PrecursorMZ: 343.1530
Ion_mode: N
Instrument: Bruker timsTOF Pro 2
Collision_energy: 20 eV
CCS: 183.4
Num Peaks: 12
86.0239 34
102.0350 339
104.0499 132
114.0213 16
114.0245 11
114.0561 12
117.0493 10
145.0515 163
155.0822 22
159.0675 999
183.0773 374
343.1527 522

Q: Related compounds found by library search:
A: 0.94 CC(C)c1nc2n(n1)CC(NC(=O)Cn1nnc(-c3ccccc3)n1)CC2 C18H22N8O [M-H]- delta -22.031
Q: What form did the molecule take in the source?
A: [M-H]-
Q: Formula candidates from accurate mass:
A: C16H20N6O3 (+1.7 ppm), C12H25FN2O8 (+2.3 ppm), C10H21N10O2P (+4.7 ppm), C9H25FN8OS2 (+7.6 ppm); 58 CHNOPSFCl formulas within 10 ppm
Q: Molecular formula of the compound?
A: C16H20N6O3
Q: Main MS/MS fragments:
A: 183.0773 C8H11N2O3-, 159.0675 C8H7N4-, 145.0515 C7H5N4-, 86.0239 C3H4NO2-
Q: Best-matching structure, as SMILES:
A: n1nn(CC(=O)NC(C)C(=O)N2CCOCC2)nc1-c1ccccc1
Q: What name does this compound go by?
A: N-[1-(morpholin-4-yl)-1-oxopropan-2-yl]-2-(5-phenyl-2H-1,2,3,4-tetrazol-2-yl)acetamide
